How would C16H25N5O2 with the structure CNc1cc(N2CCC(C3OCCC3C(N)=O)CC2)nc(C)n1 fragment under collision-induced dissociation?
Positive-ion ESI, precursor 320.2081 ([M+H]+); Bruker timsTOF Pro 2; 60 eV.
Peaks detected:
abundant, >30%	81.045 123.080 151.098 205.146
less abundant, 5-30%	82.052 83.061 91.054 136.087 137.082 149.083 150.103 163.098 165.114 177.114 191.130 235.155
